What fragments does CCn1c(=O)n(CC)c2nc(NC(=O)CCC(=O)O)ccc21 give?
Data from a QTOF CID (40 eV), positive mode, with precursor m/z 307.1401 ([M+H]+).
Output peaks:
73.0288 = 5 | 101.0244 = 6 | 107.0608 = 5 | 134.0721 = 4 | 151.0627 = 9 | 162.0671 = 28 | 162.1033 = 8 | 178.0863 = 6 | 179.0934 = 40 | 190.0984 = 100 | 205.0725 = 5 | 206.1170 = 10 | 207.1247 = 48 | 208.1091 = 5 | 215.0931 = 23 | 233.1040 = 15 | 243.1247 = 58 | 261.0988 = 13 | 261.1351 = 13 | 289.1302 = 7
